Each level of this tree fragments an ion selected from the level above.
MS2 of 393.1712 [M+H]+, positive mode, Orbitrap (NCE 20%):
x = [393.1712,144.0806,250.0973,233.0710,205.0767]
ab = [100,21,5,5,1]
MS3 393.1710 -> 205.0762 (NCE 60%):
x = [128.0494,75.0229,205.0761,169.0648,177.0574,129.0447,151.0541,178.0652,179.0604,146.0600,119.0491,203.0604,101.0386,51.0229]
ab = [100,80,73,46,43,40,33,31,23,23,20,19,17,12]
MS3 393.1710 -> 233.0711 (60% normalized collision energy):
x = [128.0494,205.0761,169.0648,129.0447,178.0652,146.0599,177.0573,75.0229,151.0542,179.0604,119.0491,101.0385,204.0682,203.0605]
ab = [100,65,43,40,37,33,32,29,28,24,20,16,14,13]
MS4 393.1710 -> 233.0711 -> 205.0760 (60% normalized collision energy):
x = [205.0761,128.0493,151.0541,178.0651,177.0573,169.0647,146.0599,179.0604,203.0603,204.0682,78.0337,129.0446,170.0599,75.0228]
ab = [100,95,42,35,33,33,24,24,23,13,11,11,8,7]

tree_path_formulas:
C25H21N4O+ -(C11H12N2O)-> C14H9N2+
C25H21N4O+ -(C10H12N2)-> C15H9N2O+ -(CO)-> C14H9N2+
formula: C25H20N4O
smiles: O=C(NCCc1c[nH]c2ccccc12)c1cc(-c2cccnc2)nc2ccccc12
